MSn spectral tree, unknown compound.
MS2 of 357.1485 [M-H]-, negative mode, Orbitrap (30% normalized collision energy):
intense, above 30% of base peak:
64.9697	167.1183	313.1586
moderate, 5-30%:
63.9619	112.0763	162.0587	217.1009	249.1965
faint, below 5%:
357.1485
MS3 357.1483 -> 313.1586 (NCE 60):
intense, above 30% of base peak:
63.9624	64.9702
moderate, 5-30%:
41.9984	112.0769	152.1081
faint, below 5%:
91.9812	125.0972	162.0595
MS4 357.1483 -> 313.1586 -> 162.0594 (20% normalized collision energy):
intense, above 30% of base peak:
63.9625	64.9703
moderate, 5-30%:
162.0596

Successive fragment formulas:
C16H25N2O5S- -(CO2)-> C15H25N2O3S- -(C9H13NO)-> C6H12NO2S-
1. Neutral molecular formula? C16H26N2O5S
2. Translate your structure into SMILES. O=S(=O)(C1CN(C(=O)C2CCCC2)C1)N1CCC(C(=O)O)C1CC
